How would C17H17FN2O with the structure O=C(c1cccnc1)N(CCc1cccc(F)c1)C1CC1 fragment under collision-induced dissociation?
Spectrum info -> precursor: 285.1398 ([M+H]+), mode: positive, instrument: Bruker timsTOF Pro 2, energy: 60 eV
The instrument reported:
(118.0653 50.5) [C8H8N+], (117.0575 46.2) [C8H7N+], (103.0544 85.2) [C8H7+], (93.0573 71.8) [C6H7N+], (80.0493 62.2) [C5H6N+], (79.0416 100.0) [C5H5N+], (78.0339 62.3) [C5H4N+], (77.0386 88.4) [C6H5+]
